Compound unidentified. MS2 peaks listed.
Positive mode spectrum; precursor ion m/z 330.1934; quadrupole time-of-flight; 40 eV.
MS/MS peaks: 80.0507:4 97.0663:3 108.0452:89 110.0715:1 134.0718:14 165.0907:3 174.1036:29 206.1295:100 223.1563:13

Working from [M+H]+: M = 330.1934 - 1.0073 = 329.1861 Da.
How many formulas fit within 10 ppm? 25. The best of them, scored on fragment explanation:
C14H24FN5O3 -0.6 ppm, 100%
C15H28N3O3P -2.1 ppm, 100%
C17H23N5O2 +2.9 ppm, 100%
Equal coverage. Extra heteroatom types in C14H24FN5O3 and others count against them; C17H23N5O2 stands (+2.9 ppm, RDBE 9).
Top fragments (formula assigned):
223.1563 C11H19N4O+, loss of C6H5NO
206.1295 C11H16N3O+, loss of C6H8N2O
174.1036 C10H12N3+, loss of C7H12N2O2
134.0718 C7H8N3+, loss of C10H16N2O2
108.0452 C6H6NO+, loss of C11H18N4O
80.0507 C5H6N+, loss of C12H18N4O2
Fragments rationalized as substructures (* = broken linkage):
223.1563 *NCC1CC(OC)CN1c1cc(C)ncn1
206.1295 *CC1CC(OC)CN1c1cc(C)ncn1
174.1036 *CC1CC(*)CN1c1cc(C)ncn1
108.0452 *C(=O)c1c[nH]cc1C
The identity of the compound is COC1CC(CNC(=O)c2c[nH]cc2C)N(c2cc(C)ncn2)C1, formula C17H23N5O2.
Caveat: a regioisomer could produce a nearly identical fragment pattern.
